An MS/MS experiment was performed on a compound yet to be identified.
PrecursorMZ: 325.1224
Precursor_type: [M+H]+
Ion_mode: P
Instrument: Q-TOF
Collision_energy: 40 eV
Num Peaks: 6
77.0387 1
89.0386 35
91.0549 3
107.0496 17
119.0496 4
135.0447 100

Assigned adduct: [M+H]+. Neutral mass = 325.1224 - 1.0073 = 324.1151 Da.
Elemental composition C15H20N2O4S (+2.3 ppm, RDBE 7), picked from 60 formulas within 10 ppm.
Assign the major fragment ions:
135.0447 C8H7O2+, loss of C7H14N2O2S
119.0496 C8H7O+, loss of C7H14N2O3S
107.0496 C7H7O+, loss of C8H14N2O3S
89.0386 C7H5+, loss of C8H16N2O4S
Substructures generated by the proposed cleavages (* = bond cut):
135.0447 *C(=O)c1cccc(CO)c1
119.0496 *Cc1cccc(C(*)=O)c1
107.0496 *c1cccc(CO)c1
89.0386 *Cc1cccc(*)c1
Spectrum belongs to N-cyclopropyl-1-[3-(hydroxymethyl)benzoyl]pyrrolidine-3-sulfonamide (C15H20N2O4S); structure given as O=S(=O)(NC1CC1)C1CCN(C(=O)c2cccc(CO)c2)C1.
